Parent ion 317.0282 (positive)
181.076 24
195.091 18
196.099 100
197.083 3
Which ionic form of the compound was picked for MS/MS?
[M+H]+
Determine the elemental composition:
C15H13BrN2O
Product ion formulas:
196.099 C13H12N2+; 195.091 C13H11N2+
Structure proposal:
CC(=O)Nc1ccc2c(c1)c1cc(Br)ccc1n2C
Record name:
N-(6-bromo-9-methyl-9H-carbazol-3-yl)acetamide
Which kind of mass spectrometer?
Orbitrap ID-X
CE:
60% (normalized)
